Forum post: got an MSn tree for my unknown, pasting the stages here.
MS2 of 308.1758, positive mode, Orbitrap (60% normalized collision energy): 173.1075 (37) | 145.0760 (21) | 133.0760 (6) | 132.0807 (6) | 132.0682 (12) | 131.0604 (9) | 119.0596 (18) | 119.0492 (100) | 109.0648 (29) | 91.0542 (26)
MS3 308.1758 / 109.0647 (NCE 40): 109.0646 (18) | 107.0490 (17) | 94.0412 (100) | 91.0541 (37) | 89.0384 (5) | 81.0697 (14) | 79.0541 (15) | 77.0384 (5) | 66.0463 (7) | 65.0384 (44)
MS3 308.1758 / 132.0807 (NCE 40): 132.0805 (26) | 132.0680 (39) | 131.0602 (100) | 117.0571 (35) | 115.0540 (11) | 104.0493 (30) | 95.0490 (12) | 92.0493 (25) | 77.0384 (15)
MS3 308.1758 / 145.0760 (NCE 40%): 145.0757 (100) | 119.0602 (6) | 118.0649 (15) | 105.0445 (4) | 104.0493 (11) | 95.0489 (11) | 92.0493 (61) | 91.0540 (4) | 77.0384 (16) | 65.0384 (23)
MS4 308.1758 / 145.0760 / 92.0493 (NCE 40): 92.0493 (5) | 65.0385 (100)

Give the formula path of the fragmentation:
C19H22N3O+, minus C10H12N2O gives C9H10N+
C19H22N3O+, minus C10H13NO gives C9H9N2+, minus C3H3N gives C6H6N+
Anyone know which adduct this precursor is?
[M+H]+
What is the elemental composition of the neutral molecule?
C19H21N3O
Structure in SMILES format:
C(C)Cn1c(CNC(=O)c2cccc(C)c2)nc2ccccc21
